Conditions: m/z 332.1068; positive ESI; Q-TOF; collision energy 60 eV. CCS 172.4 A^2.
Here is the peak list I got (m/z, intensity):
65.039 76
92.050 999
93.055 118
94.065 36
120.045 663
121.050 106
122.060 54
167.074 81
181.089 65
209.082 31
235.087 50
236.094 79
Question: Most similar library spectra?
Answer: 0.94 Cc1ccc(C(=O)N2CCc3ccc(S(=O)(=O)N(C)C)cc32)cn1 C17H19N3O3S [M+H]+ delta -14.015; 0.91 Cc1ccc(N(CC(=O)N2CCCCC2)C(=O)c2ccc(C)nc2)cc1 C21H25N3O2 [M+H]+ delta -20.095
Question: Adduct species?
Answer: [M+H]+
Question: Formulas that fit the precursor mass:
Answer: C16H17N3O3S (+1.4 ppm), C18H18ClNO3 (+6.0 ppm), C16H20ClF2NS (+6.7 ppm); 66 CHNOPSFCl formulas within 10 ppm
Question: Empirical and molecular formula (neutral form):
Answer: C16H17N3O3S
Question: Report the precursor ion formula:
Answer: C16H18N3O3S+
Question: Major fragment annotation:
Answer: 236.094 C15H12N2O+; 235.087 C15H11N2O+; 122.060 C7H8NO+; 120.045 C7H6NO+; 94.065 C6H8N+; 92.050 C6H6N+
Question: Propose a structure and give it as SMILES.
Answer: CNS(=O)(=O)c1ccc2c(c1)N(C(=O)c1ccc(C)nc1)CC2
